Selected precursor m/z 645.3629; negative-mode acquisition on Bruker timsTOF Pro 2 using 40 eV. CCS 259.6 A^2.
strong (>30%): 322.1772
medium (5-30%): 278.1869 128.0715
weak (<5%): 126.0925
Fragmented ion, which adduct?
[2M-H]-
Formula:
C16H25N3O4
Which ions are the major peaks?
322.1772 C16H24N3O4-; 278.1869 C15H24N3O2-; 128.0715 C6H10NO2-
Predicted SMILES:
CC(C)(C)c1noc(CCCC(=O)N2CCCC2CC(=O)O)n1
Known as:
2-{1-[4-(3-tert-butyl-1,2,4-oxadiazol-5-yl)butanoyl]pyrrolidin-2-yl}acetic acid
